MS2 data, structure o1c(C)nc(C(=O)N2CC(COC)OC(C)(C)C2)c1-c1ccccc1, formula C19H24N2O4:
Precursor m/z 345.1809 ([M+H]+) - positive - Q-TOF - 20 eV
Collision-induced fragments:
[345.182]=100 <C19H25N2O4+>
[273.124]=78 <C15H17N2O3+>
[186.055]=61 <C11H8NO2+>
[142.123]=23 <C8H16NO+>
[84.081]=10 <C5H10N+>
[71.049]=9 <C4H7O+>
[327.171]=8 <C19H23N2O3+>
[313.154]=8 <C18H21N2O3+>
[230.119]=5
[110.097]=3 <C7H12N+>
[215.082]=3 <C12H11N2O2+>
[241.098]=3 <C14H13N2O2+>
[214.122]=3
